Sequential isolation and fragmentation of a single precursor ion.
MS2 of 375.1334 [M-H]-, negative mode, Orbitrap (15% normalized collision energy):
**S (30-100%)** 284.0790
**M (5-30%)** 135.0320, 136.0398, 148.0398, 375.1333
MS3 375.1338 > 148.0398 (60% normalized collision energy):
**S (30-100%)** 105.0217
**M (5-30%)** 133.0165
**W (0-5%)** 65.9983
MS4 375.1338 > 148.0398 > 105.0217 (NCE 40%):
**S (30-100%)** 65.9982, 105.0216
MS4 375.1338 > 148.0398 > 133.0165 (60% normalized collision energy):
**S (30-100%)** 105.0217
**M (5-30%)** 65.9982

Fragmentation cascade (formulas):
C22H19N2O4- -(C14H13NO2)-> C8H6NO2- -(C2H3O)-> C6H3NO-
C22H19N2O4- -(C14H13NO2)-> C8H6NO2- -(CH3)-> C7H3NO2-
- MolecularFormula: C22H20N2O4
- Tentative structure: C(=NNc1ccccc1C(=O)O)c1cccc(OC)c1OCc1ccccc1
